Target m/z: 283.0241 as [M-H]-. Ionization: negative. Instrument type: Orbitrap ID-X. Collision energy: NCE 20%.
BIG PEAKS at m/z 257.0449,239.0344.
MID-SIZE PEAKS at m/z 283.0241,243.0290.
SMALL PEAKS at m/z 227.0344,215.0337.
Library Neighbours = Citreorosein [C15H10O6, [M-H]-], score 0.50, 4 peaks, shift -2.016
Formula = C15H8O6
Fragments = 239.0344 C14H7O4-; 227.0344 C13H7O4-
Rdbe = 12
Class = Benzenoids > Anthracenes > Anthracenecarboxylic acids and derivatives
Np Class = Polyketides; Polycyclic aromatic polyketides
Name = Rhein
Smiles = O=C(O)c1cc(O)c2c(c1)C(=O)c1cccc(O)c1C2=O
Main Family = Polygonaceae
